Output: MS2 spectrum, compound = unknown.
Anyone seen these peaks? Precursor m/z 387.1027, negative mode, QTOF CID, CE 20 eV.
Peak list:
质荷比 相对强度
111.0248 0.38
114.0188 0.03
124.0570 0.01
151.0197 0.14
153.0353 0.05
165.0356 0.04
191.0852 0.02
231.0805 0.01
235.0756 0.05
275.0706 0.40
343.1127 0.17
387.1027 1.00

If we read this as [M-H]-, the neutral should be 387.1027 + 1.0073 = 388.1100 Da.
Elemental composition C16H21FN2O6S (-1.2 ppm, RDBE 7), picked from 164 formulas within 10 ppm.
Explaining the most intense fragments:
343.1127 C15H20FN2O4S-, loss of carbon dioxide (CO2)
275.0706 C10H15N2O5S-, loss of C6H5FO
153.0353 C8H6FO2-, loss of C8H14N2O4S
151.0197 C8H4FO2-, loss of C8H16N2O4S
111.0248 C6H4FO-, loss of C10H16N2O5S
Note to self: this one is CS(=O)(=O)N1CCC(N(CC(=O)O)C(=O)COc2ccc(F)cc2)CC1, C16H21FN2O6S.
